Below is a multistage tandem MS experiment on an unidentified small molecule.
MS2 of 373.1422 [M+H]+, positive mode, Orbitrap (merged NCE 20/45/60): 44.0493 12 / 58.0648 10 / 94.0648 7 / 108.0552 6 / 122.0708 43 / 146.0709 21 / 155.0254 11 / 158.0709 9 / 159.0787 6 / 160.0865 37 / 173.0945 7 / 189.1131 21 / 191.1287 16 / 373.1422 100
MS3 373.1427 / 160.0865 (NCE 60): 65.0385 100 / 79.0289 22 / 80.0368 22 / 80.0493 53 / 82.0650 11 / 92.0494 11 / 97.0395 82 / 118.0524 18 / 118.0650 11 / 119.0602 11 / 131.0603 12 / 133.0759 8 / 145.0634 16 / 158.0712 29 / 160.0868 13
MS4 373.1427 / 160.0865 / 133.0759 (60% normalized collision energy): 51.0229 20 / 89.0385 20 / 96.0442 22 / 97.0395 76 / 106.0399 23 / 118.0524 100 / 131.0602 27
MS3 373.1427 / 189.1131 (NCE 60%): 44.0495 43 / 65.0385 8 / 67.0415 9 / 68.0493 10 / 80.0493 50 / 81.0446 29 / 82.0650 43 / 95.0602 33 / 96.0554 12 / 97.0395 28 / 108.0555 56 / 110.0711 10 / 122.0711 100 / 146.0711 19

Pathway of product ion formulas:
C19H22ClN4O2+, minus C10H12ClNO2 gives C9H10N3+, minus CHN gives C8H9N2+
C19H22ClN4O2+, minus C9H9ClO2 gives C10H13N4+
formula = C19H21ClN4O2
smiles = c1(N2CC3CN(C(=O)COc4ccc(Cl)c(C)c4)CC3C2)ncccn1
